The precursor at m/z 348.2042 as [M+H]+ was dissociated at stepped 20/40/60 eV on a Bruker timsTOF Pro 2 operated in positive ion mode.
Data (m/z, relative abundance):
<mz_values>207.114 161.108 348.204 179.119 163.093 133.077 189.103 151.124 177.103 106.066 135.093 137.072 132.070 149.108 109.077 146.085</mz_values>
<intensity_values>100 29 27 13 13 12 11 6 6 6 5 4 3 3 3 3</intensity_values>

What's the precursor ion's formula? C17H26N5O3+
What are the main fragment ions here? 207.114 C11H15N2O2+; 189.103 C11H13N2O+; 179.119 C10H15N2O+; 177.103 C10H13N2O+; 161.108 C10H13N2+; 151.124 C9H15N2+; 133.077 C8H9N2+; 106.066 C7H8N+
Formula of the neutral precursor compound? C17H25N5O3
Which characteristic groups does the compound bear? amide; urea; piperazine; pyrazole
Structural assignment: CCn1cc(C(=O)N2CCN3C(=O)NCC3C2)c(C2CCOCC2)n1
